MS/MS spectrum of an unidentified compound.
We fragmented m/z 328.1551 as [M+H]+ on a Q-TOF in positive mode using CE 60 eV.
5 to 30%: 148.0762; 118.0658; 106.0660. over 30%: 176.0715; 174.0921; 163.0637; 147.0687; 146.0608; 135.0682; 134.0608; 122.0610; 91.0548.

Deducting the [M+H]+ adduct from the precursor gives 328.1551 - 1.0073 = 327.1478 Da.
The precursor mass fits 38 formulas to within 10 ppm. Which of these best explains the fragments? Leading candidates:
C12H21N7O2S +0.2 ppm, 100%
C16H22FNO5 -1.2 ppm, 100%
C19H21NO4 +2.3 ppm, 100%
C14H22ClN5O2 +5.0 ppm, 100%
C13H22N5O3P +5.5 ppm, 100%
Result: C19H21NO4 (+2.3 ppm, RDBE 10). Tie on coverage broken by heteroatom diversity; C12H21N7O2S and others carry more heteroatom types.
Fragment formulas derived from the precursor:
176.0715 C10H10NO2+, loss of C9H12O2
174.0921 C11H12NO+, loss of C8H10O3
163.0637 C9H9NO2+, loss of C10H13O2
134.0608 C8H8NO+, loss of C11H14O3
122.0610 C7H8NO+, loss of C12H14O3
Verdict: Cc1ccccc1OCC(O)COc1ccc2c(c1)CCC(=O)N2 (formula C19H21NO4).
Note: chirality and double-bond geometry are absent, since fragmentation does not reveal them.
